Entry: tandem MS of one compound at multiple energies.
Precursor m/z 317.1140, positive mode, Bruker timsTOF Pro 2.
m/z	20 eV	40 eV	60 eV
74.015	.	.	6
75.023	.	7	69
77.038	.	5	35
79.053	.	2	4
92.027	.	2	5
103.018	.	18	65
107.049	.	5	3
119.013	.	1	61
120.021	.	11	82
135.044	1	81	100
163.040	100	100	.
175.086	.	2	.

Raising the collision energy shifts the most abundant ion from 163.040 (C9H7O3+) to 135.044 (C8H7O2+).
1. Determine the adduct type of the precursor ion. [M+H]+
2. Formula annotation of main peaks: 163.040 C9H7O3+, 135.044 C8H7O2+, 120.021 C7H4O2+, 119.013 C7H3O2+, 103.018 C7H3O+, 77.038 C6H5+, 75.023 C6H3+
3. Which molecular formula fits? C16H16N2O5
4. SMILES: COC(=O)c1cccc(C(=O)N(C2CC2)C2CC(=O)NC2=O)c1
5. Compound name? methyl 3-[cyclopropyl(2,5-dioxopyrrolidin-3-yl)carbamoyl]benzoate
